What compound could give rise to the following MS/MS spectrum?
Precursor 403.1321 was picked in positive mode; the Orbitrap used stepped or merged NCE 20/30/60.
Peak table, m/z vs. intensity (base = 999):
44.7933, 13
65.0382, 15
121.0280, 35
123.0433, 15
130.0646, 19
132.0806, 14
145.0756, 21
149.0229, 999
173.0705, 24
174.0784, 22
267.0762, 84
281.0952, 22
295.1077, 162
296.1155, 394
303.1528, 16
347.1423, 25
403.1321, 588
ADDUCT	[M+H]+
FORMULA	C20H22N2O5S
SMILES	CCCS(=O)(=O)N1CCCc2ccc(NC(=O)c3ccc4c(c3)OCO4)cc21
